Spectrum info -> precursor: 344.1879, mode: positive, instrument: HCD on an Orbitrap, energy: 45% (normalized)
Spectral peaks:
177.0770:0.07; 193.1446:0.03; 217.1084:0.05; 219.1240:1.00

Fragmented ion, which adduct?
[M+H]+
What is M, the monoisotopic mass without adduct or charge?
343.1808
Elemental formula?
C18H22FN5O
Compound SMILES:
Cc1ccc(NC(=O)Nc2c(C)nc(N3CCCC3)nc2C)cc1F
